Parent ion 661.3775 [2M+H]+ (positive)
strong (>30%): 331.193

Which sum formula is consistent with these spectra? C18H23FN4O. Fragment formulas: 331.193 C18H24FN4O+. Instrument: Bruker timsTOF Pro 2. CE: 40 eV. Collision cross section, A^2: 258.3.
